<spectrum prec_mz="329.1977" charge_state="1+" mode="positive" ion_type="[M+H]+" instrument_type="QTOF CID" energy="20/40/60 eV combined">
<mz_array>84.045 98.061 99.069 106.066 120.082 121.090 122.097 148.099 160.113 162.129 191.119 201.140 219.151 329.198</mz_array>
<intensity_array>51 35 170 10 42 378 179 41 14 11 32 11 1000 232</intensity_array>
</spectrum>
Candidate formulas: C10H26ClFN8O (+0.6 ppm), C18H24N4O2 (+1.5 ppm), C14H29FO7 (+2.1 ppm), C13H22F2N8 (-9.5 ppm); 30 CHNOPSFCl formulas within 10 ppm
From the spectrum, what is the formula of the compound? C18H24N4O2
Any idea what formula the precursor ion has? C18H25N4O2+
Which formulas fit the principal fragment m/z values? 219.151 C13H19N2O+, 122.097 C8H12N+, 121.090 C8H11N+, 120.082 C8H10N+, 84.045 C4H6NO+
Best-matching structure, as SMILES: Cc1cc(C)nc(CN2CCOC(C)C2c2nc(C3CC3)no2)c1
